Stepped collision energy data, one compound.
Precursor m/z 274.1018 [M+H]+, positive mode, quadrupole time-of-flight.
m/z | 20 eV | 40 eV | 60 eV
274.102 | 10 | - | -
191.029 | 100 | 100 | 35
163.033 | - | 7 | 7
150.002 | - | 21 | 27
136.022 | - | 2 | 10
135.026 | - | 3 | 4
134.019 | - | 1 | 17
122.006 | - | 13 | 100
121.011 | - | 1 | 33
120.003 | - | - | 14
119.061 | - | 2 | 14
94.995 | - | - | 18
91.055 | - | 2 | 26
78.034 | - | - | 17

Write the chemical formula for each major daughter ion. 191.029 C9H7N2OS+; 78.034 C5H4N+
What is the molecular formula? C14H15N3OS
Identify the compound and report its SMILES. C1CC12CN(C(=O)c1cn(C)nc1-c1cccs1)C2
